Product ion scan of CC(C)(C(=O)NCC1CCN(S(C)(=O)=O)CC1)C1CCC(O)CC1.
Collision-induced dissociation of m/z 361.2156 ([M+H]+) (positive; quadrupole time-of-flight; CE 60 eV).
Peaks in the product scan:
strong (>30%): 81.070 [C6H9+]
medium (5-30%): 123.117 [C9H15+] 67.055 [C5H7+] 176.074 [C7H14NO2S+] 98.097 [C6H12N+] 79.054 [C6H7+] 95.086 [C7H11+] 97.089 [C6H11N+] 84.081 [C5H10N+] 96.081 [C6H10N+] 122.028 [C3H8NO2S+] 85.089 [C5H11N+]
weak (<5%): 69.070 [C5H9+] 65.039 [C5H5+] 108.012 [C2H6NO2S+] 77.039 [C6H5+]
